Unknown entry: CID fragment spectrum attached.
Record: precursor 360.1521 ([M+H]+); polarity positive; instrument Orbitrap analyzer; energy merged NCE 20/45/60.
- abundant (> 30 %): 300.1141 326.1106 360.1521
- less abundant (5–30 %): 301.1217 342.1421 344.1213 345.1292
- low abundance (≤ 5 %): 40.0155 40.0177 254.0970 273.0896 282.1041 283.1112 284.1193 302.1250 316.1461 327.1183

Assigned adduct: [M+H]+. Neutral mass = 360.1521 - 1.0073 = 359.1448 Da.
The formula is C20H18BN3O3 (+2.0 ppm, RDBE 14).
So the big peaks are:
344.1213 C19H15BN3O3+, loss of CH4
342.1421 C20H17BN3O2+, loss of water (H2O)
326.1106 C19H13BN3O2+, loss of CH6O
301.1217 C19H15N3O+, loss of CH4BO2
300.1141 C19H14N3O+, loss of CH5BO2
Substructure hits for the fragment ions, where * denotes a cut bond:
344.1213 *Oc1c(B(O)O)cccc1-c1nc2ccc3[nH]ncc3c2c2c1CCC2
326.1106 *c1c(B(O)O)cccc1-c1nc2ccc3[nH]ncc3c2c2c1CCC2
301.1217 *Oc1c(*)cccc1-c1nc2ccc3[nH]ncc3c2c2c1CCC2
300.1141 *Oc1c(*)cccc1-c1nc2ccc3[nH]ncc3c2c2c1CCC2
Confirmed: COc1c(B(O)O)cccc1-c1nc2ccc3[nH]ncc3c2c2c1CCC2 (C20H18BN3O3).
